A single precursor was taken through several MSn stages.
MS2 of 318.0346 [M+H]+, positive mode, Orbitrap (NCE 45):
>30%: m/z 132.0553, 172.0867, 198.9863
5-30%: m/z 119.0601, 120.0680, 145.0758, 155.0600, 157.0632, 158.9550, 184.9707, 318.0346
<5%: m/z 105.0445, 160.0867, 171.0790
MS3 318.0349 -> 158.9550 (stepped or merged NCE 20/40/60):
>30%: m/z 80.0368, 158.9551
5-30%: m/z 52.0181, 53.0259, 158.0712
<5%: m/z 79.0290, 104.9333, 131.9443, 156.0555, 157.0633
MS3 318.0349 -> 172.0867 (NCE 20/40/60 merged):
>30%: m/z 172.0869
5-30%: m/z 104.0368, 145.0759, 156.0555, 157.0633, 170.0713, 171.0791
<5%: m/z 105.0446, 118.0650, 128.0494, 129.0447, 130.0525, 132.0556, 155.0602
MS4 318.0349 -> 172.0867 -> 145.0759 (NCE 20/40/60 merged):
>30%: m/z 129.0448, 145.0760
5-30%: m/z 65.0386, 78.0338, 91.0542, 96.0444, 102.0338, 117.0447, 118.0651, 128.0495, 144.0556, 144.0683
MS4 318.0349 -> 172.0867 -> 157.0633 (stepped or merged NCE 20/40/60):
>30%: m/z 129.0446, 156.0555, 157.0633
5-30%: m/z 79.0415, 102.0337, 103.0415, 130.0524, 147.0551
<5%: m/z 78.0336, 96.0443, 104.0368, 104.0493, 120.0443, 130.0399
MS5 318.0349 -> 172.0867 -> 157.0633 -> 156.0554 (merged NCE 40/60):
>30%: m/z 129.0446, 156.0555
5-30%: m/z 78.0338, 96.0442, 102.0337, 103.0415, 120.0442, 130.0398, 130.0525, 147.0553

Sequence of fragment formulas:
C13H13BrN5+ -(C9H9N3)-> C4H4BrN2+
C13H13BrN5+ -(C3H3BrN2)-> C10H10N3+ -(CHN)-> C9H9N2+
C13H13BrN5+ -(C3H3BrN2)-> C10H10N3+ -(CH3)-> C9H7N3+ -(H)-> C9H6N3+
Q: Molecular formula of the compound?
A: C13H12BrN5
Q: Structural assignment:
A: N#Cc1cc(N2CC(Cn3cc(Br)cn3)C2)ccn1
